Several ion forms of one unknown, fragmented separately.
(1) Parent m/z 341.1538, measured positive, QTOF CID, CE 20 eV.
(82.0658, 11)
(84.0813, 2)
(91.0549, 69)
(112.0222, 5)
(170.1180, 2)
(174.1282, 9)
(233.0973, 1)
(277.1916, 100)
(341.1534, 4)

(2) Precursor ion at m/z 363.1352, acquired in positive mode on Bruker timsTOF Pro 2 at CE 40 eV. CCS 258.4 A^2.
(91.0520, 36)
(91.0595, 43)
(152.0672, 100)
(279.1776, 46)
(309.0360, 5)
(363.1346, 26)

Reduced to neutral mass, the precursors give 340.1465 from 341.1538 as [M+H]+, 340.1460 from 363.1352 as [M+Na]+.
formula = C16H24N2O4S
fragments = from the [M+H]+ precursor, 112.0222 C5H6NS+, 91.0549 C7H7+, 82.0658 C5H8N+
smiles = COC(C)C(=O)NC1CCN(S(=O)(=O)Cc2ccccc2)CC1
